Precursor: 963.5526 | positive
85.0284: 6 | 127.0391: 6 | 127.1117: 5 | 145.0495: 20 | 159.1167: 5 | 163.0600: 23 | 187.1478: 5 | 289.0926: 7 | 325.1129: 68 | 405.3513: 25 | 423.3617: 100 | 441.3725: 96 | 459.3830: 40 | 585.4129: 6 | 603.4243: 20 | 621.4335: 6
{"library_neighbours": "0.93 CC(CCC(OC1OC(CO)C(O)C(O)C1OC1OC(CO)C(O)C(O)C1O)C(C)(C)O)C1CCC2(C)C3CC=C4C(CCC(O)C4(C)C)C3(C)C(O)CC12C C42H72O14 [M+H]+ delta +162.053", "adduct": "[M+H]+", "formula": "C48H82O19", "precursor_ion": "C48H83O19+", "rdbe": "8", "class": "Lipids and lipid-like molecules > Steroids and steroid derivatives > Steroidal glycosides", "smiles": "C(OC1OC(CO)C(O)C(O)C1O)C1OC(OC(CCC(C)C2CCC3(C)C4CC=C5C(CCC(OC6OC(CO)C(O)C(O)C6O)C5(C)C)C4(C)C(O)CC23C)C(C)(C)O)C(O)C(O)C1O", "name": "Mogroside III", "main_family": "Cucurbitaceae", "instrument": "Orbitrap ID-X", "collision_energy": "NCE 15"}
